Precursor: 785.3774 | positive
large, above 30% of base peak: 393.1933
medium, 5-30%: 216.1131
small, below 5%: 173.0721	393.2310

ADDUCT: [2M+H]+
FORMULA: C22H24N4O3
GROUPS: amide; lactam; methoxy; benzene ring; imidazole
SMILES: COc1ccc(CN2CCC(NC(=O)c3ccc4nc(C)n(C)c4c3)C2=O)cc1
INSTRUMENT: Bruker timsTOF Pro 2
COLLISION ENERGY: 60 eV
CCS: 280.4
